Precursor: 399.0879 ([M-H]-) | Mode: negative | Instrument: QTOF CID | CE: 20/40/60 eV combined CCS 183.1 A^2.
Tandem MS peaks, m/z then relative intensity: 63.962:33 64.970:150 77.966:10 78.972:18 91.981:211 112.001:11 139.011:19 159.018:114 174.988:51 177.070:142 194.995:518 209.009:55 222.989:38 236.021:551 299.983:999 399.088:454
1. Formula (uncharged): C14H20ClF3N4O2S
2. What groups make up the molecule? sulfonamide; pyridine; trifluoromethyl; aryl chloride
3. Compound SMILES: O=S(=O)(NCCNc1ncc(C(F)(F)F)cc1Cl)N1CCCCCC1
